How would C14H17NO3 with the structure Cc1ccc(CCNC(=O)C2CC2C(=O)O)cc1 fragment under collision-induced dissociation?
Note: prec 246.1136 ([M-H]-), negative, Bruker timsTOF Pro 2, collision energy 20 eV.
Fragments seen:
246.1133 [59%]  228.1033 [12%]  202.1237 [100%]  110.0246 [6%]  105.0711 [31%]  84.0456 [15%]
